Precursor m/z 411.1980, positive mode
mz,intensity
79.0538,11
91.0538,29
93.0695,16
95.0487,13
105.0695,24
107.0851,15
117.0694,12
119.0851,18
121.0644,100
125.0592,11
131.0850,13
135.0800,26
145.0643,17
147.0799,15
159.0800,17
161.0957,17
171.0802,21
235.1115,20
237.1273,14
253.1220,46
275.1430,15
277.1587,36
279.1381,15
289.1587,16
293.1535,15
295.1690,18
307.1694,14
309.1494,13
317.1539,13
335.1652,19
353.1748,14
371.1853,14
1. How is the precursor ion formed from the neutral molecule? [M+H]+
2. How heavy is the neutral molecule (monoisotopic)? 410.1905
3. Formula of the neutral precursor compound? C22H28F2O5
4. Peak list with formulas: 253.1220 C17H17O2+; 135.0800 C9H11O+; 121.0644 C8H9O+; 105.0695 C8H9+; 91.0538 C7H7+
5. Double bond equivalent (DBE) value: 8
6. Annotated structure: CC1CC2C3CC(F)C4=CC(=O)C=CC4(C)C3(F)C(O)CC2(C)C1(O)C(=O)CO
7. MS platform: Orbitrap ID-X
8. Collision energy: stepped or merged NCE 15/20/60
